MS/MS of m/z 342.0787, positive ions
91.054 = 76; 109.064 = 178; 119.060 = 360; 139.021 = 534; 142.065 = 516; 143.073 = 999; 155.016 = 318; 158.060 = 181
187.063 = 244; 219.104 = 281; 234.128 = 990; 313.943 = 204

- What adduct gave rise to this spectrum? [M+H]+
- Formula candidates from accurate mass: C10H19N3O6S2 (-0.3 ppm), C18H15NO4S (-2.2 ppm), C11H17F6NS2 (+2.2 ppm), C8H17Cl2N9S (+2.8 ppm), C22H7N5 (+3.7 ppm); 51 CHNOPSFCl formulas within 5 ppm
- What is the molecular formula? C18H15NO4S
- Assign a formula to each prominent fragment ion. 143.073 C10H9N+; 142.065 C10H8N+; 139.021 C7H7OS+
- Candidate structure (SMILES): C#CC1(C)OC(=O)N(S(=O)(=O)c2ccc(C)cc2)c2ccccc21
- Which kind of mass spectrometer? Orbitrap ID-X
- Collision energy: NCE 20
